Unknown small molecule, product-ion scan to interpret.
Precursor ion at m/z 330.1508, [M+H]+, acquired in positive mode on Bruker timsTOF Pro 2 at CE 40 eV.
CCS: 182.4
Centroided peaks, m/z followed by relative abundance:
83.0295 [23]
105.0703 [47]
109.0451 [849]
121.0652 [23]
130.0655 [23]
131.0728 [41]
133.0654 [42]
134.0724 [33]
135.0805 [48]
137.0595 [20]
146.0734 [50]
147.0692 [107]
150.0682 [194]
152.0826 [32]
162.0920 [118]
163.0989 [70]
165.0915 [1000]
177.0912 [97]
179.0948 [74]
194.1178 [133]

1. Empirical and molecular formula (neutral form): C19H20FNO3
2. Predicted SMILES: COc1cc2c(cc1OC)CN(C(=O)Cc1ccc(F)cc1)CC2
3. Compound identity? 1-(6,7-dimethoxy-1,2,3,4-tetrahydroisoquinolin-2-yl)-2-(4-fluorophenyl)ethan-1-one
